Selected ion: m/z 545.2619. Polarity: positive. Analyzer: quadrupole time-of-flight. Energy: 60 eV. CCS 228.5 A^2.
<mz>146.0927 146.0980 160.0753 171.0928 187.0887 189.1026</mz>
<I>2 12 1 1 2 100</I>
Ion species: [2M+H]+. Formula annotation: C14H16N4O2. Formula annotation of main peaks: 189.1026 C11H13N2O+, 146.0980 C10H12N+. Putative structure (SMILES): c1cc2c(cc1NC(C)c1nc(C)no1)C(=O)NCC2.
